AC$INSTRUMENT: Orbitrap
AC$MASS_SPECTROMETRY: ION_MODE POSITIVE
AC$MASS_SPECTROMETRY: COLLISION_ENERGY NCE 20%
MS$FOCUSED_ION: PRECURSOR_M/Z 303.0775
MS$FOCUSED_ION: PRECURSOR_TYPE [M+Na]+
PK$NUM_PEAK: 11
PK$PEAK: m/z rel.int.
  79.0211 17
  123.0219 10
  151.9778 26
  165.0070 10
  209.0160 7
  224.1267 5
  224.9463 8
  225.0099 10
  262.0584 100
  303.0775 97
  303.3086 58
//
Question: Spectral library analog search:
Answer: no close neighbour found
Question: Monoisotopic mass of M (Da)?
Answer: 280.0882
Question: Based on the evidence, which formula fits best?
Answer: C13H16N2O3S
Question: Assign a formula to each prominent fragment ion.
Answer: 225.0099 C10H6N2NaOS+
Question: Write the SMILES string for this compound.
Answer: O=C(O)C1CC2CCCCC2N1C(=O)c1cscn1
Question: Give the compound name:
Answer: 1-(1,3-thiazole-4-carbonyl)-octahydro-1H-indole-2-carboxylic acid
